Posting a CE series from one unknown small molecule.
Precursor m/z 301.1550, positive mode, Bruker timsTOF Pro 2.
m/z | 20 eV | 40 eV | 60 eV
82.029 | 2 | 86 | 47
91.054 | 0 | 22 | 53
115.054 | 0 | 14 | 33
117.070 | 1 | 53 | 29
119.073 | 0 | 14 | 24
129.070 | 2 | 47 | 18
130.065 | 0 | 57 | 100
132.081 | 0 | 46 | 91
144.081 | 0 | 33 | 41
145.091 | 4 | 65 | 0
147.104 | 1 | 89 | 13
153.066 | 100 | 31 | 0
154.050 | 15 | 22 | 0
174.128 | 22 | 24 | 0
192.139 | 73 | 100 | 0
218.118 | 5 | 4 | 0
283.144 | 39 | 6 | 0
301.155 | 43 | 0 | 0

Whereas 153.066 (C7H9N2O2+) is the most intense fragment under gentle conditions, 130.065 (C9H8N+) prevails under harsh ones.
ADDUCT	[M+H]+
FRAGMENTS	283.144 C17H19N2O2+; 192.139 C12H18NO+; 174.128 C12H16N+; 154.050 C7H8NO3+; 153.066 C7H9N2O2+; 147.104 C10H13N+; 145.091 C10H11N+; 144.081 C10H10N+
FORMULA	C17H20N2O3
SMILES	CCc1ccc(C2CN(C(=O)Cc3ccon3)CCO2)cc1
